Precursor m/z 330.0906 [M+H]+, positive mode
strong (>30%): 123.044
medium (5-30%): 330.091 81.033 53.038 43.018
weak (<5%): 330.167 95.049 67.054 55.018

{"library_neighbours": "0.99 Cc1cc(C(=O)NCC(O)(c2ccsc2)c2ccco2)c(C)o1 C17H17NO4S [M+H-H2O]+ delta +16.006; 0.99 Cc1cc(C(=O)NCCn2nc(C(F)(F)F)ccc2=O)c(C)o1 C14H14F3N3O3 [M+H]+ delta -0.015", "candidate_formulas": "C16H15N3O3S (-0.3 ppm), C16H12F5NO (-1.8 ppm), C9H18ClFN5O3P (+4.1 ppm); 36 CHNOPSFCl formulas within 5 ppm", "formula": "C16H15N3O3S", "precursor_ion": "C16H16N3O3S+", "fragments": "123.044 C7H7O2+, 81.033 C5H5O+, 53.038 C4H5+", "smiles": "Cc1cc(C(=O)N2CC(c3nc(-c4ccsc4)no3)C2)c(C)o1", "instrument": "Orbitrap ID-X", "collision_energy": "merged NCE 15/20/60"}
